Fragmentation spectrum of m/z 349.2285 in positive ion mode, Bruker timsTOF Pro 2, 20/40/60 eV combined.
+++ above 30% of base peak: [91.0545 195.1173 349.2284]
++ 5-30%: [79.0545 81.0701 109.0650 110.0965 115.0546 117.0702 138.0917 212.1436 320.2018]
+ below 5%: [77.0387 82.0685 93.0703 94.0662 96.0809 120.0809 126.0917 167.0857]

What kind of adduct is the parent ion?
[M+H]+
Formulas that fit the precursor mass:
C21H33O2P (-1.7 ppm), C23H28N2O (+3.0 ppm), C12H28N8O4 (-6.1 ppm), C20H32N2OS (-6.6 ppm), C17H33FN2O2S (-9.9 ppm); 20 CHNOPSFCl formulas within 10 ppm
Based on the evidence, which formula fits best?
C23H28N2O
Proposed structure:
CC(NC(=O)C1CC12CCNCC2)C(c1ccccc1)c1ccccc1
